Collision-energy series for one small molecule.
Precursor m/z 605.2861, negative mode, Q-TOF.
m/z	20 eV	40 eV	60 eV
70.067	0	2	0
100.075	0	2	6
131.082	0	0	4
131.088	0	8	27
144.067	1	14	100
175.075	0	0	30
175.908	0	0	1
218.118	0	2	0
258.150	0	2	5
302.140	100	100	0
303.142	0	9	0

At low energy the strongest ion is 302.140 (C17H20NO4-), but at high energy 144.067 (C6H10NO3-) outgrows it.
{"adduct": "[2M-H]-", "formula": "C17H21NO4", "smiles": "O=C(O)CC1CN(C(=O)C2CCCc3ccccc32)CCO1"}
